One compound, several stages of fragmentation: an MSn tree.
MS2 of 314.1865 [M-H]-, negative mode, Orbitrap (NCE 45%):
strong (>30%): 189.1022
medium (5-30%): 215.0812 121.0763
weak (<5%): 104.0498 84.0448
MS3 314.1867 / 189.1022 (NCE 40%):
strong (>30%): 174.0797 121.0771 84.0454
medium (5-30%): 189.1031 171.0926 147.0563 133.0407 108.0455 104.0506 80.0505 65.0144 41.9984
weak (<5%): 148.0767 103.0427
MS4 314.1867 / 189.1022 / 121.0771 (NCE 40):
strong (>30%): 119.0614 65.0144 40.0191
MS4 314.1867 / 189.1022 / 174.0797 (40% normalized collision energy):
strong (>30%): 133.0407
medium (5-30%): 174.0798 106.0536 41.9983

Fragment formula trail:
C18H24N3O2-, minus C7H11NO gives C11H13N2O-, minus C4H4O gives C7H9N2-
C18H24N3O2-, minus C7H11NO gives C11H13N2O-, minus CH3 gives C10H10N2O-
- So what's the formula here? C18H25N3O2
- Structure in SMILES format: Cc1ccc(NC(=O)NC2CCCCC2)cc1NC(=O)C1CC1
- What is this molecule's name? N-(5-{[(cyclohexylamino)carbonyl]amino}-2-methylphenyl)cyclopropanecarboxamide
